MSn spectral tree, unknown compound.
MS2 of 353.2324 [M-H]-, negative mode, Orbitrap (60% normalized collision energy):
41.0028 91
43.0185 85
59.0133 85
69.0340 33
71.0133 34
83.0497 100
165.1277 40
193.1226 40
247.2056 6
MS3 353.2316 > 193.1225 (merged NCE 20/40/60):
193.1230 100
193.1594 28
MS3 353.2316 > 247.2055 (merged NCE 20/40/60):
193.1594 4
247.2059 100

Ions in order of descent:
C20H33O5- -(C8H16O3)-> C12H17O2-
C20H33O5- -(C3H6O4)-> C17H27O-
Q: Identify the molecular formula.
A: C20H34O5
Q: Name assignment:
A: (Z)-7-[(1R,3R,5S)-3,5-dihydroxy-2-[(E,3S)-3-hydroxyoct-1-enyl]cyclopentyl]hept-5-enoic acid
Q: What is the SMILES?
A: CCCCCC(O)C=CC1C(O)CC(O)C1CC=CCCCC(=O)O
Q: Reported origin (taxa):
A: Larix sibirica, Homo sapiens and others
